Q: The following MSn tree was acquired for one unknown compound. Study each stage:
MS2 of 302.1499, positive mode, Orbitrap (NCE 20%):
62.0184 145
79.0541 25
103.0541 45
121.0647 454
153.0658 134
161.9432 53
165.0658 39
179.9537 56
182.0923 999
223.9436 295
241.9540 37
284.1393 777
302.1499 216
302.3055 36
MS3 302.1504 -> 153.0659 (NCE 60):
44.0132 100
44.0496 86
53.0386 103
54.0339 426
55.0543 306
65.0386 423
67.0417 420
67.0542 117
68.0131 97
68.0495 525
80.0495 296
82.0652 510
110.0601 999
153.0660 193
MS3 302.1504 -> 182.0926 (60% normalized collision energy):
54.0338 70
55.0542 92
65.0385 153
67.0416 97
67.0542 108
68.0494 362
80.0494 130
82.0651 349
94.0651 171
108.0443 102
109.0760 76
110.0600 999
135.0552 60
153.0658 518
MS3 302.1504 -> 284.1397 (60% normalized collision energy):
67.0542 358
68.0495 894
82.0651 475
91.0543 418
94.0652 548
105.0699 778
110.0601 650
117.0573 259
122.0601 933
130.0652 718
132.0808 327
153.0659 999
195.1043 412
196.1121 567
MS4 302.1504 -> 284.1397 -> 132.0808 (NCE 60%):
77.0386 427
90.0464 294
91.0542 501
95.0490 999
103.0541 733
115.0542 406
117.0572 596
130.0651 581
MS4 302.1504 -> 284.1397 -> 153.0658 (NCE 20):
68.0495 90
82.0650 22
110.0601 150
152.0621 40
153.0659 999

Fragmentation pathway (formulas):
C16H20N3O3+ -(C9H11NO)-> C7H9N2O2+
C16H20N3O3+ -(C8H8O)-> C8H12N3O2+
C16H20N3O3+ -(H2O)-> C16H18N3O2+ -(C7H8N2O2)-> C9H10N+
C16H20N3O3+ -(H2O)-> C16H18N3O2+ -(C9H9N)-> C7H9N2O2+
Adduct: [M+H]+
Formula: C16H19N3O3
Smiles: O=c1cc(C2CCN(CC(O)c3ccccc3)C2)[nH]c(=O)[nH]1
